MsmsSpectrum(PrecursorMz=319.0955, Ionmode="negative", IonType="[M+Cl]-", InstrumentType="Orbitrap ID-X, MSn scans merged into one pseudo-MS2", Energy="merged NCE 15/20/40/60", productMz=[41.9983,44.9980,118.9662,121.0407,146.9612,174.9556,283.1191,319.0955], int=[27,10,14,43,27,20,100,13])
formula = C15H16N4O2
smiles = CC(CNC(=O)c1cccnc1)NC(=O)c1cccnc1
name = Nicaraven
